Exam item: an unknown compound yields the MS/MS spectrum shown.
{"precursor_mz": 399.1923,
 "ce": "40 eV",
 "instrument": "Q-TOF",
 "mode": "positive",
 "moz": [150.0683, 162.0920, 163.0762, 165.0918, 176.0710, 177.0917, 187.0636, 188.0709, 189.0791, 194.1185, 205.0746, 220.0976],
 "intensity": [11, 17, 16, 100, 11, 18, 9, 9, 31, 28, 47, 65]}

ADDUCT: [M+H]+
FORMULA: C22H26N2O5
SMILES: COc1cc2c(cc1OC)CN(C(=O)NCCc1ccc3c(c1)OCCO3)CC2
